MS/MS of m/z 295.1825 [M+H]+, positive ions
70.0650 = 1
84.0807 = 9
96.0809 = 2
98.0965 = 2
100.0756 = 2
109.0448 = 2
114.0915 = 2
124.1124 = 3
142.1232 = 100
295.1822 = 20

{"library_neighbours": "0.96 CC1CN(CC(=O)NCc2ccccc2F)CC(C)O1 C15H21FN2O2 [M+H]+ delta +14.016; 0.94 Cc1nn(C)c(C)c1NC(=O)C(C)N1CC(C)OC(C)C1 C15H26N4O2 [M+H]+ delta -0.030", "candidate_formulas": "C17H27O2P (+1.2 ppm), C16H23FN2O2 (+2.9 ppm), C9H20F2N8O (+8.2 ppm); 14 CHNOPSFCl formulas within 10 ppm", "formula": "C16H23FN2O2", "fragments": "142.1232 C8H16NO+, 124.1124 C8H14N+, 84.0807 C5H10N+", "groups": "amide; tertiary amine; benzene ring; morpholine; aryl fluoride", "smiles": "CC1CN(C(C)C(=O)NCc2ccccc2F)CC(C)O1", "instrument": "Bruker timsTOF Pro 2", "collision_energy": "stepped 20/40/60 eV", "ccs": "171.4"}
